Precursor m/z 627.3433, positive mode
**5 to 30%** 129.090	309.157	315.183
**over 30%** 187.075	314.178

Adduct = [2M+H]+
Neutral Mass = 313.1678
Formula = C19H23NO3
Fragments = 314.178 C19H24NO3+, 187.075 C12H11O2+
Smiles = Cc1ccc(C)c2c(C)c(C(=O)N3CC4(CCOCC4)C3)oc12
Instrument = Bruker timsTOF Pro 2
Collision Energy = 60 eV
Ccs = 244.6
